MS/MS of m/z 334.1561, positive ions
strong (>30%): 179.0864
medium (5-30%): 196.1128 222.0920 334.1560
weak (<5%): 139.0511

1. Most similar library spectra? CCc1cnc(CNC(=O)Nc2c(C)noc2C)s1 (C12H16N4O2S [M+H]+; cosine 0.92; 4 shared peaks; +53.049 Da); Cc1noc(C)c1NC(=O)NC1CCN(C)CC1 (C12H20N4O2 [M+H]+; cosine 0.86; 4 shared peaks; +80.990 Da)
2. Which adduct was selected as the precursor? [M+H]+
3. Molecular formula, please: C20H19N3O2
4. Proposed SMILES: c1cccc2c1CN(C(=O)NCc1cc(C)on1)Cc1ccccc1-2
5. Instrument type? Bruker timsTOF Pro 2
6. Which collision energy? 20 eV
7. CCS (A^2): 182.1
